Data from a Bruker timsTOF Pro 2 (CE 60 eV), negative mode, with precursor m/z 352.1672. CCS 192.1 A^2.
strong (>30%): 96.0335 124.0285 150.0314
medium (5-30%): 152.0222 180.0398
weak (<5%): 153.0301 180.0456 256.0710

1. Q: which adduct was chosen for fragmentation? [M-H]-
2. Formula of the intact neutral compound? C20H23N3O3
3. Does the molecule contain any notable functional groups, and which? amide; benzene ring; pyrimidine
4. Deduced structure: Cn1c(=O)[nH]cc(C(=O)N2CC3(CCCCC3)C2c2ccccc2)c1=O
